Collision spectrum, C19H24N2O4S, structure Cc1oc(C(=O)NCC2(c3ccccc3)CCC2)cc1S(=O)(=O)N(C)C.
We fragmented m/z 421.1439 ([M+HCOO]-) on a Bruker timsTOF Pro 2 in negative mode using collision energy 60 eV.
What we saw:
65.0025[54] | 80.0258[88] = C5H4O- | 81.0333[11] = C5H5O- | 84.9755[6] | 100.9697[22] | 108.0124[4] = C2H6NO2S- | 143.9881[100] = C5H4O3S- | 188.0383[76] = C7H10NO3S-
